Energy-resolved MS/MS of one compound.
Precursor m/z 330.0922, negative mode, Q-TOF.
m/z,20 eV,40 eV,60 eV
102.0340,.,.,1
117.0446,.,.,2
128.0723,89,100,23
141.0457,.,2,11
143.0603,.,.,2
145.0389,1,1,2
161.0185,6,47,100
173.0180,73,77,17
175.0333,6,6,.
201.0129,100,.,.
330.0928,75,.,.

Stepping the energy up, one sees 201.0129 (C10H5N2OS-) lose its lead to 161.0185 (C8H5N2S-).
adduct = [M-H]-
fragments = 201.0129 C10H5N2OS-; 173.0180 C9H5N2S-; 161.0185 C8H5N2S-; 128.0723 C6H10NO2-
formula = C16H17N3O3S
smiles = c1ccc2c(SCC(=O)N3CCC(C(=O)O)CC3)ncnc2c1
